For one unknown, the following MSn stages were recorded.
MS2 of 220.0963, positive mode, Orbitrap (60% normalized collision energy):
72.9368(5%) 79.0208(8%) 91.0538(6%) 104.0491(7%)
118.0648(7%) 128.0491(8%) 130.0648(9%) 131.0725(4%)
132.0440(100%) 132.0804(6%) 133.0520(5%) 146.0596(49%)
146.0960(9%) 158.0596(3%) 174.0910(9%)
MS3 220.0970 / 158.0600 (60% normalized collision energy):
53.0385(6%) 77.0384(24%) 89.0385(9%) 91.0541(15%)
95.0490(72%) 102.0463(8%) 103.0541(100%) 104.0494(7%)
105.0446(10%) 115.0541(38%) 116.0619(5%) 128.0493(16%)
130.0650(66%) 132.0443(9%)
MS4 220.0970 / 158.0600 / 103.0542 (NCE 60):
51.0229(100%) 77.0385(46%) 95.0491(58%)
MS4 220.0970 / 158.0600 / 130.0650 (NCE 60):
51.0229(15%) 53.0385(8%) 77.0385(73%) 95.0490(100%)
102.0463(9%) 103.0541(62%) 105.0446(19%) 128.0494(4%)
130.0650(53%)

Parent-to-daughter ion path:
C12H14NO3+, minus C2H6O2 gives C10H8NO+, minus C2HNO gives C8H7+
C12H14NO3+, minus C2H6O2 gives C10H8NO+, minus CO gives C9H8N+
{"adduct": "[M+H]+", "formula": "C12H13NO3", "smiles": "O=C(O)CCC1Cc2ccccc2NC1=O"}
